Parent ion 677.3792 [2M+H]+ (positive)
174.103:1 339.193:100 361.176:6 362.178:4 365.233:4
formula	C18H22N6O
fragments	339.193 C18H23N6O+
smiles	Cc1c(C(=O)Nc2cccc(-c3nncn3C)c2)cnn1CC(C)C
name	5-methyl-N-[3-(4-methyl-4H-1,2,4-triazol-3-yl)phenyl]-1-(2-methylpropyl)-1H-pyrazole-4-carboxamide
instrument	Bruker timsTOF Pro 2
collision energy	40 eV
ccs	264.9
